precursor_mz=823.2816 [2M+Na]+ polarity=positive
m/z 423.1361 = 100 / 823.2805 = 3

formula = C21H24N2O4S
instrument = Bruker timsTOF Pro 2
collision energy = stepped 20/40/60 eV
ccs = 279.0
